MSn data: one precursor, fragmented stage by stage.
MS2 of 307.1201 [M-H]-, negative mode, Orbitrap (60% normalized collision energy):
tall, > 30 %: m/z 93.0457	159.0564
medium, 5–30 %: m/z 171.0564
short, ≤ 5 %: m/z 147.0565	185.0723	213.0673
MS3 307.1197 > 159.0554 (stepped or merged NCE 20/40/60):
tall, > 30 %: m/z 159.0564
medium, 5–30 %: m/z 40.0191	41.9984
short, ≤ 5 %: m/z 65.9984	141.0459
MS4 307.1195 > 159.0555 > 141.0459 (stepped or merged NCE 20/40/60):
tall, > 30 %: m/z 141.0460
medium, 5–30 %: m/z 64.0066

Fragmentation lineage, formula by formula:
C17H15N4O2- -(C8H8N2O)-> C9H7N2O- -(H2O)-> C9H5N2-
formula: C17H16N4O2
smiles: O=C(CCCc1nc(=O)c2ccccc2[nH]1)Nc1ccncc1
